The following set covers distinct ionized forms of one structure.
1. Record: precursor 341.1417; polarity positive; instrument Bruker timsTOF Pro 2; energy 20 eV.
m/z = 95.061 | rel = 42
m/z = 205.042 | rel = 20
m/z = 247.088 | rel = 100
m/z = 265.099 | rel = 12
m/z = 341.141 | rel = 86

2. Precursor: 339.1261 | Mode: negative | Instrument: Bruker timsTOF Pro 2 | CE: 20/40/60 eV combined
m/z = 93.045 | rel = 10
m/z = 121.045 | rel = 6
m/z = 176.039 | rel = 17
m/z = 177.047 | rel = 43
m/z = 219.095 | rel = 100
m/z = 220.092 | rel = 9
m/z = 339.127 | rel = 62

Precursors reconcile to 340.1344 from 341.1417 as [M+H]+, 340.1334 from 339.1261 as [M-H]-.
formula: C18H17FN4O2
fragments: from the [M-H]- precursor, 219.095 C12H12FN2O-, 177.047 C9H6FN2O-, 176.039 C9H5FN2O-, 93.045 C5H5N2-
smiles: CC(C)n1[nH]c(-c2ccc(F)cc2)c(C(=O)Nc2ccccn2)c1=O
